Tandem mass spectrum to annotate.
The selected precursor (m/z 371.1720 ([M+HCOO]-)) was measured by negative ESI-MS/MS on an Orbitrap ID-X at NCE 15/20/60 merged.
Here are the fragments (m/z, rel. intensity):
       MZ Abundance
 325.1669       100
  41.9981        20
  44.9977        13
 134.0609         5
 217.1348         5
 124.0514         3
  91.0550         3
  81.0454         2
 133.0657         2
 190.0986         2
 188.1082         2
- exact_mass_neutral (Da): 326.1743
- The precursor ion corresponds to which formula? C19H23N4O4-
- Propose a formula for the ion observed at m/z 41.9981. CNO-
- What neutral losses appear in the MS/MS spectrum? CH2O2 (formic acid from the adduct) to 325.1669
- Formula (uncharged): C18H22N4O2
- How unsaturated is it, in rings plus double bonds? 10
- Tentative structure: Cc1cc(C(=O)N2CCC(NC(=O)c3ccccc3C)CC2)n[nH]1
